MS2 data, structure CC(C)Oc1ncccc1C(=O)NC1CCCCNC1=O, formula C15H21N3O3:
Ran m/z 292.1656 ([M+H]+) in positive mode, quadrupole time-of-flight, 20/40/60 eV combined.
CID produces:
intense, 30-100%: 84.081 122.024 250.119 | moderate, 5-30%: 94.029 164.071 129.102 232.108 292.165 121.040 139.050 | faint, 0-5%: 181.097 274.156 66.034 112.076 124.039
CCS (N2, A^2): 167.4
